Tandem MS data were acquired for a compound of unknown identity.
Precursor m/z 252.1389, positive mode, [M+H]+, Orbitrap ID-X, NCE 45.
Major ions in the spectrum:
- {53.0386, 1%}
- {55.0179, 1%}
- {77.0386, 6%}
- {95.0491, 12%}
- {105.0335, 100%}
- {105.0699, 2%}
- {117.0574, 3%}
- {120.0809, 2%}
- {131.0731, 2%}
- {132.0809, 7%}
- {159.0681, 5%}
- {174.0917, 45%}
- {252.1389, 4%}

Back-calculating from [M+H]+, 252.1389 - 1.0073 yields a neutral mass of 251.1316 Da.
5 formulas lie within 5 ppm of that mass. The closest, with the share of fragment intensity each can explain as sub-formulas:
C9H19ClFN5 +1.3 ppm, 30%
C14H18FNO2 -2.1 ppm, 100%
C17H17NO +2.4 ppm, 100%
C7H15F2N7O +4.0 ppm, 43%
Coverage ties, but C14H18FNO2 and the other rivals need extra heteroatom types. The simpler C17H17NO is right (+2.4 ppm; RDBE 10).
Which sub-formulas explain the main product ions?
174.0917 C11H12NO+, loss of benzene (C6H6)
159.0681 C10H9NO+, loss of C7H9
132.0809 C9H10N+, loss of C8H8O
105.0335 C7H5O+, loss of C10H13N; benzoyl
77.0386 C6H5+, loss of C11H13NO; phenyl
Interpreted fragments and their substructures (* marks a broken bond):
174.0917 *C(=O)C=CNc1cc(C)ccc1C
105.0335 *C(=O)c1ccccc1
77.0386 *c1ccccc1
Conclusion: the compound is c1(C)ccc(C)cc1NC=CC(=O)c1ccccc1, formula C17H17NO.
